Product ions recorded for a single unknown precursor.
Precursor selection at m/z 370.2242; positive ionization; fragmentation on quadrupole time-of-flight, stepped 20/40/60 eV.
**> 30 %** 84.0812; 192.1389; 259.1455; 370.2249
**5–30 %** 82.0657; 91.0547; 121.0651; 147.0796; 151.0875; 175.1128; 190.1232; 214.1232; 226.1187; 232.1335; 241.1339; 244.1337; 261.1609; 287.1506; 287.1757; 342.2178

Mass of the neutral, [M+H]+ basis: 370.2242 - 1.0073 = 369.2169 Da
formula_candidates=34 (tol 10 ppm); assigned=C20H27N5O2; error=+1.2 ppm; rdbe=10
Annotated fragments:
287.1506 C15H19N4O2+, loss of C5H9N
192.1389 C12H18NO+, loss of C8H10N4O
190.1232 C12H16NO+, loss of C8H12N4O
121.0651 C8H9O+, loss of C12H19N5O
91.0547 C7H7+, loss of C13H21N5O2; benzyl/tropylium
84.0812 C5H10N+, loss of C15H18N4O2; tetrahydropyridinium (piperidine type)
82.0657 C5H8N+, loss of C15H20N4O2
The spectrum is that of 4-(4-{2-[(2-methoxyphenyl)methyl]pyrrolidine-1-carbonyl}-1H-1,2,3-triazol-1-yl)piperidine, C20H27N5O2, SMILES COc1ccccc1CC1CCCN1C(=O)c1cn(C2CCNCC2)nn1.
